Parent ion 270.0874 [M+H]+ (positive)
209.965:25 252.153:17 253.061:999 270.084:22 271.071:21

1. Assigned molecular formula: C14H11N3O3
2. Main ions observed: 253.061 C14H9N2O3+
3. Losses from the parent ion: H3N (ammonia) to 253.061
4. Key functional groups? lactam; aniline nitrogen; nitro; benzene ring
5. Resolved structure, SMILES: O=C1NC(c2ccc([N+](=O)[O-])cc2)Nc2ccccc21
6. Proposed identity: 2-(4-nitrophenyl)-2,3-dihydroquinazolin-4(1h)-one
7. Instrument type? Orbitrap ID-X
8. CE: 20% (normalized)
